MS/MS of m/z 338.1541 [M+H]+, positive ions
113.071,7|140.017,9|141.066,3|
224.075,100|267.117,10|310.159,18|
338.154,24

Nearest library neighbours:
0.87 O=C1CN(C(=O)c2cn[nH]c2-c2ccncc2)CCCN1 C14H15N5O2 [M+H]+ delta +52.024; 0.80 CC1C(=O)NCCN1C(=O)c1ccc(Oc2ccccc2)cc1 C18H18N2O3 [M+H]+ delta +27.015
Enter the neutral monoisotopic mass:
337.1460
Composition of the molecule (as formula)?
C16H23N3O3S
Structural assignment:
Cc1cc(NC(=O)C(C)(C)C)sc1C(=O)N1CCNC(=O)C1C
MS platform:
Bruker timsTOF Pro 2
Energy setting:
stepped 20/40/60 eV
Collision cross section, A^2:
187.3
